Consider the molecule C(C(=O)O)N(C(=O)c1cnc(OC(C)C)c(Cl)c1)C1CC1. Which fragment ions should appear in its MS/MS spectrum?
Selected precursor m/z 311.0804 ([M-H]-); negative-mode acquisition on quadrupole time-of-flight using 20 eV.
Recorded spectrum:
- + (0-5%): 154.9776 [C6H2ClNO2-],195.0305,212.0492 [C10H11ClNO2-],223.0270 [C10H8ClN2O2-],227.0590 [C10H12ClN2O2-]
- ++ (5-30%): 171.0559 [C10H7N2O-],194.9965 [C8H4ClN2O2-],224.0358,225.0432 [C10H10ClN2O2-],265.0755 [C13H14ClN2O2-]
- +++ (30-100%): 188.0590 [C10H8N2O2-],207.0326 [C10H8ClN2O-],267.0905 [C13H16ClN2O2-],311.0805 [C14H16ClN2O4-]
CCS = 183.2
